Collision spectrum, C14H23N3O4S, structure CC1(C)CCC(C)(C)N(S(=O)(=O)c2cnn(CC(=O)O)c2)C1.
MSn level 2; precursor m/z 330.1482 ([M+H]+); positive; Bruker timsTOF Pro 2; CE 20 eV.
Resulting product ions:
BEGIN PEAKS
[69.070, 11] C5H9+;
[83.086, 5] C6H11+;
[125.133, 10] C9H17+;
[140.144, 2] C9H18N+;
[142.159, 2] C9H20N+;
[188.997, 36] C5H5N2O4S+;
[206.023, 10];
[218.024, 41];
[220.019, 2];
[232.039, 9] C7H10N3O4S+;
[330.149, 100] C14H24N3O4S+
END PEAKS
Ion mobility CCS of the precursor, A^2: 169.5
